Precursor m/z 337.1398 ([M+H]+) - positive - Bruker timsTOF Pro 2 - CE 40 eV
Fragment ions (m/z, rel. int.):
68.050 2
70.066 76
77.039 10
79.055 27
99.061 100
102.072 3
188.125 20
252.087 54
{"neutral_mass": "336.1319", "precursor_ion": "C14H23F2N2O3S+", "fragments": "252.087 C10H16F2NO2S+; 99.061 C6H8F+; 70.066 C4H8N+", "formula": "C14H22F2N2O3S", "groups": "amide, sulfonamide, pyrrolidine", "name": "N-cyclopropyl-1-[(2,2-difluorocyclopentyl)methanesulfonyl]pyrrolidine-2-carboxamide", "smiles": "C1CCC(C(=O)NC2CC2)N1S(=O)(=O)CC1CCCC1(F)F"}
